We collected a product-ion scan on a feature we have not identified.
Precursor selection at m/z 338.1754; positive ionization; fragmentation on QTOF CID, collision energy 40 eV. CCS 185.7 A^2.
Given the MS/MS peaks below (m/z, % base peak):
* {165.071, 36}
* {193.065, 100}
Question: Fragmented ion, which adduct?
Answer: [M+H]+
Question: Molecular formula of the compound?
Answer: C21H23NO3
Question: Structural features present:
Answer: amide; alcohol; benzene ring
Question: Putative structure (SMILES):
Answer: O=C(NC(CO)C1CCOCC1)c1ccc2c(c1)Cc1ccccc1-2
